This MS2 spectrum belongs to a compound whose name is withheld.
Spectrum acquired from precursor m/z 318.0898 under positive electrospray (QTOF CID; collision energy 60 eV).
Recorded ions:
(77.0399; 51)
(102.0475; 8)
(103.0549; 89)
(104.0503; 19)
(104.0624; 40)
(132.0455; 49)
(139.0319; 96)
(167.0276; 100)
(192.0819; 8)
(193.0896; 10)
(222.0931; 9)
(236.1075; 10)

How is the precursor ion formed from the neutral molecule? [M+H]+. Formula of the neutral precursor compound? C17H16ClNO3. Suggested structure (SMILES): Clc1cc(C)c(C)cc1C(=O)Nc1cccc(CC(=O)O)c1. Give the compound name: 2-[3-(2-chloro-4,5-dimethylbenzamido)phenyl]acetic acid.
